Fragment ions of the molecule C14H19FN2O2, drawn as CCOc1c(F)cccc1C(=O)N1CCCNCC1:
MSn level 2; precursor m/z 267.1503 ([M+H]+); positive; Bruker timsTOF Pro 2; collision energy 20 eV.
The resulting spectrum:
+++ [above 30% of base peak]: m/z 167.051, 267.151
++ [5-30%]: m/z 139.056, 139.020, 224.109
+ [below 5%]: m/z 149.040
Ion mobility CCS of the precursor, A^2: 156.2
